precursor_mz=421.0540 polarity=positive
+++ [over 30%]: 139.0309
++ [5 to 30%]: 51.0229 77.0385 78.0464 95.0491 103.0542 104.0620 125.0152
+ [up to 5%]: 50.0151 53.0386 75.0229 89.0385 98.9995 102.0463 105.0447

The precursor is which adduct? [M+H]+. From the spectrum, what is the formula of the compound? C20H18Cl2N2O2S. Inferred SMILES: Cc1cc(Cl)ccc1CN(Cc1ccc(Cl)cc1)Cc1ccc([N+](=O)[O-])s1. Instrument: Orbitrap ID-X, MSn scans merged into one pseudo-MS2. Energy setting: stepped or merged NCE 15/20/40/60.
